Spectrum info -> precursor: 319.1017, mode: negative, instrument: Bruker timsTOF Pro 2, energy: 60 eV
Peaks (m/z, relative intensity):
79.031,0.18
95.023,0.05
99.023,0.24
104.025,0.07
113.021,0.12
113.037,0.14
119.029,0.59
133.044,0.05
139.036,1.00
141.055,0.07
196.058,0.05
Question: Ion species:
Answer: [M-H]-
Question: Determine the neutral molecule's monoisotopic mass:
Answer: 320.1085
Question: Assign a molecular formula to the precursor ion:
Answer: C15H13F2N4O2-
Question: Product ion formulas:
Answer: 139.036 C8H5F2-; 119.029 C8H4F-; 113.021 C6H3F2-; 104.025 C5H2N3-; 99.023 C8H3-
Question: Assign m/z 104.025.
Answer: C5H2N3-
Question: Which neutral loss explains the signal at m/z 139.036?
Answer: C7H8N4O2
Question: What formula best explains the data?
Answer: C15H14F2N4O2
Question: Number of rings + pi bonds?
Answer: 10
Question: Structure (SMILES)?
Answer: CC(CNC(=O)c1nccnc1C(N)=O)c1ccc(F)c(F)c1
Question: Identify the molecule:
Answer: N2-[2-(3,4-difluorophenyl)propyl]pyrazine-2,3-dicarboxamide
